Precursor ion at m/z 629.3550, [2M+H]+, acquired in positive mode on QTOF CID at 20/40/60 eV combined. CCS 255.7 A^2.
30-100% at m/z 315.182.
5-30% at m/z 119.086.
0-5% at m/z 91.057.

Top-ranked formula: C17H22N4O2. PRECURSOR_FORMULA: C34H45N8O4+. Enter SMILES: Cc1cc(C)cc(CN(C)C(=O)C2CCc3n[nH]c(=O)n3C2)c1.
